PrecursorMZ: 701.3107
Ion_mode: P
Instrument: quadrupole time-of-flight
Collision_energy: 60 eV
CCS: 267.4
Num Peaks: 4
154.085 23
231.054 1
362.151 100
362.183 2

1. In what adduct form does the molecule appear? [2M+Na]+
2. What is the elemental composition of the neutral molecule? C16H25N3O3S
3. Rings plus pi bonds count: 6
4. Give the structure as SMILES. COCC1CN(C(=O)Nc2nc3c(s2)CCCCCC3)CCO1
